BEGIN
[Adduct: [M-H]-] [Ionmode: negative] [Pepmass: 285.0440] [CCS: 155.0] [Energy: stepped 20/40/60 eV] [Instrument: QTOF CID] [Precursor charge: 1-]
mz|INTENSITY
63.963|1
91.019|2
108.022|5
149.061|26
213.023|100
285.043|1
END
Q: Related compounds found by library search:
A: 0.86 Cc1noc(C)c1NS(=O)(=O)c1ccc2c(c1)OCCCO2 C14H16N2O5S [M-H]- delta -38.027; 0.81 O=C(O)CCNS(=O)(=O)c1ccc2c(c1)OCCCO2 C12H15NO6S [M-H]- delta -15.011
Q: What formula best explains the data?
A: C12H14O6S
Q: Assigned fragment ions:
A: 213.023 C9H9O4S-, 149.061 C9H9O2-, 108.022 C6H4O2-
Q: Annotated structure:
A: O=C(O)CCS(=O)(=O)c1ccc2c(c1)OCCCO2
